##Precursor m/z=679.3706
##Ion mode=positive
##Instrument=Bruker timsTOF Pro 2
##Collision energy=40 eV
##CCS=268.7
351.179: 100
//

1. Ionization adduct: [2M+Na]+
2. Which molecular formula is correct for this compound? C18H24N4O2
3. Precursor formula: C36H48N8NaO4+
4. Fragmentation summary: 351.179 C18H24N4NaO2+
